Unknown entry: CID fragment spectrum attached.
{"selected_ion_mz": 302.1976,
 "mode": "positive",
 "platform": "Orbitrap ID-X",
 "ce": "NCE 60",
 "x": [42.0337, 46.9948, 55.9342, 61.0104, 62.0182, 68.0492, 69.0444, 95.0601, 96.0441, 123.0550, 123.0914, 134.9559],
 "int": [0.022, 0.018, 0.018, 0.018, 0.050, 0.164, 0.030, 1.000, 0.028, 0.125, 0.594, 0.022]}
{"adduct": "[M+H]+", "formula": "C16H23N5O", "smiles": "CCOc1ncnc2c1CN(CCc1cnn(CC)c1)CC2"}
